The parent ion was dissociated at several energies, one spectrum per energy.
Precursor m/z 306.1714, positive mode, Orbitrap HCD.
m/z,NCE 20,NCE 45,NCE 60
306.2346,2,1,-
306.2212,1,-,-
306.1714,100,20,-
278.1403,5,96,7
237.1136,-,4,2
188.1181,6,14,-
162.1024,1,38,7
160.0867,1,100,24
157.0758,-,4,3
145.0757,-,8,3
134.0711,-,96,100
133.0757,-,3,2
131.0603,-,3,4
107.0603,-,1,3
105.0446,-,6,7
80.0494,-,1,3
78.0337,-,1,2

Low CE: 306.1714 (C18H20N5+) most intense. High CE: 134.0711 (C7H8N3+) most intense.
ADDUCT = [M+H]+
FORMULA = C18H19N5
SMILES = c1ccc2c(c1)ncn2C1CN(c2cc(C3CCC3)ncn2)C1
